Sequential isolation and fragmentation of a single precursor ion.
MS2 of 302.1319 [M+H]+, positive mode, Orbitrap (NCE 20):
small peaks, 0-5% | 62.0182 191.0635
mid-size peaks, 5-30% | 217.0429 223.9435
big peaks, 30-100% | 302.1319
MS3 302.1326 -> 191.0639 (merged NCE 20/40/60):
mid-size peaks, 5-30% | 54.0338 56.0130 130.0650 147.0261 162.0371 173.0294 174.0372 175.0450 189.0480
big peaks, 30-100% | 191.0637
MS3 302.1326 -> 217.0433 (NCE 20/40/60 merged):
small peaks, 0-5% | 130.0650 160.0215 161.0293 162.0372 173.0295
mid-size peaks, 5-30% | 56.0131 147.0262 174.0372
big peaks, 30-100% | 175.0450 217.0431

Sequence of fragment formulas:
C16H20N3OS+ -(C6H9NO)-> C10H11N2S+
C16H20N3OS+ -(C5H11N)-> C11H9N2OS+
- Suggest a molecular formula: C16H19N3OS
- Putative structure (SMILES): O=C(NCc1cncc(-c2cccs2)c1)NC1CCCC1
